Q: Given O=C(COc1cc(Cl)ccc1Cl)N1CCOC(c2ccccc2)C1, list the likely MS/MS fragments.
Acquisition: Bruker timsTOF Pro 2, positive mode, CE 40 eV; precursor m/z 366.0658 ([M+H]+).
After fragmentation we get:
86.0364:476[C4H6O2+] 91.0544:785[C7H7+] 104.0626:396[C8H8+] 105.0703:750[C8H9+] 111.0000:610[C6H4Cl+] 117.0704:881[C9H9+] 118.0656:453[C8H8N+] 120.0811:782[C8H10N+] 129.0701:544[C10H9+] 130.0663:392[C9H8N+] 132.0810:749[C9H10N+] 146.0967:999[C10H12N+] 164.1073:975[C10H14NO+] 174.9715:993[C7H5Cl2O+] 176.1072:492[C11H14NO+]
CCS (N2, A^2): 185.4
